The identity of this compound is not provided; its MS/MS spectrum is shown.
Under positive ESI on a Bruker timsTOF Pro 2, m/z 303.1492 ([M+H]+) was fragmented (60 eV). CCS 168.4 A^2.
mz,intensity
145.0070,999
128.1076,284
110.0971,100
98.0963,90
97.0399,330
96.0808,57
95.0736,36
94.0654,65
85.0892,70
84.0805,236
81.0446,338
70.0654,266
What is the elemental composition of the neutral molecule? C12H22N4O3S
Canonical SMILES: O=S(=O)(NCCN1CC(C)OC(C)C1)c1cnn(C)c1
Name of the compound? N-[2-(2,6-dimethylmorpholin-4-yl)ethyl]-1-methyl-1H-pyrazole-4-sulfonamide
